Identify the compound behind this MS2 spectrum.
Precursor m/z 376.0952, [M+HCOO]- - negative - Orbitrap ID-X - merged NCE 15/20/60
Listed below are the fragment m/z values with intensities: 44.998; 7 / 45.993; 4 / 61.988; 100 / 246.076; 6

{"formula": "C18H18ClNO3", "groups": "ester; amide; benzene ring; aryl chloride", "smiles": "Cc1ccc(C(C)NC(=O)COC(=O)c2cccc(Cl)c2)cc1"}
